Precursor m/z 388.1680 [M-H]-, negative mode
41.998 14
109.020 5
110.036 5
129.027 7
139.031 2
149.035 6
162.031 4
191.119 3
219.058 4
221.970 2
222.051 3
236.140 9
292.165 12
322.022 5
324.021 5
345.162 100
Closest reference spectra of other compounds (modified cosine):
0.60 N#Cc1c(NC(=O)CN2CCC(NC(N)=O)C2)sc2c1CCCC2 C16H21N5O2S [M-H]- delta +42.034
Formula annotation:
C17H25F2N3O5
Which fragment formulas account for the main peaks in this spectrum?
345.162 C16H23F2N2O4-, 292.165 C15H22N3O3-, 236.140 C12H18N3O2-, 129.027 C5H3F2N2-, 41.998 CNO-
Enter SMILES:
CCCC(CCC)C(=O)Nc1ccn(C2OC(CO)C(O)C2(F)F)c(=O)n1
Instrument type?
Orbitrap ID-X
Energy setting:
30% (normalized)
